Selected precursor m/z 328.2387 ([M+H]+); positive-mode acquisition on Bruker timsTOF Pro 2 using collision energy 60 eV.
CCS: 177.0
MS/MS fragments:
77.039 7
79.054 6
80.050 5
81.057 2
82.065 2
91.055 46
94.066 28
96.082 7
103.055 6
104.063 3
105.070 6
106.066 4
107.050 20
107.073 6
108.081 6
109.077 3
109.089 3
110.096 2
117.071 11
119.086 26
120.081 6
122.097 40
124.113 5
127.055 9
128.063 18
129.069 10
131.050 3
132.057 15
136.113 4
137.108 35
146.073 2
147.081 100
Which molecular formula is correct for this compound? C20H29N3O
Elucidated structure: NC1CC2(C1)C1CCCN1CCN2CCc1ccc2c(c1)CCO2
